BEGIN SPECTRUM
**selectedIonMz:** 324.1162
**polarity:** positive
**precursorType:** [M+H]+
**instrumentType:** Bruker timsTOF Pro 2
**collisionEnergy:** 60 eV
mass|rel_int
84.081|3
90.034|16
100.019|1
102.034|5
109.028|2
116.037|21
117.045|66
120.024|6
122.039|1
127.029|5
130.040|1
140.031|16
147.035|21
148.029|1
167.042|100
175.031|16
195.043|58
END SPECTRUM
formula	C15H15F2N3O3
smiles	O=C(O)C1CCCCN1C(=O)c1ccc2[nH]c(C(F)F)nc2c1
